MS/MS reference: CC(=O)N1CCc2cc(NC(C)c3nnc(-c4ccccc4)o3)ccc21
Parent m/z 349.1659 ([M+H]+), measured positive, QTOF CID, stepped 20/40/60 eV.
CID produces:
{"msms": {"118.066": [9, "C8H8N+"], "119.073": [21, "C8H9N+"], "133.078": [33, "C8H9N2+"], "134.085": [60, "C8H10N2+"], "144.081": [7, "C10H10N+"], "147.056": [6, "C8H7N2O+"], "158.084": [8, "C10H10N2+"], "159.092": [13, "C10H11N2+"], "160.100": [9, "C10H12N2+"], "161.108": [26, "C10H13N2+"], "169.077": [8, "C11H9N2+"], "176.095": [41, "C10H12N2O+"], "184.088": [10, "C11H10N3+"], "185.094": 7, "186.102": [29, "C11H12N3+"], "203.119": [92, "C12H15N2O+"], "228.114": 100, "348.158": [7, "C20H20N4O2+"], "349.166": [31, "C20H21N4O2+"]}}
